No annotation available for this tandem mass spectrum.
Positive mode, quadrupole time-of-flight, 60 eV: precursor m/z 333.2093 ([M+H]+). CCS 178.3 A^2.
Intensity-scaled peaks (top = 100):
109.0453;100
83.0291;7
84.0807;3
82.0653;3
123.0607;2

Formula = C18H25FN4O
Groups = tertiary amine, benzene ring, aryl fluoride
Smiles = CCCc1noc(CN2CCCN(Cc3ccc(F)cc3)CC2)n1
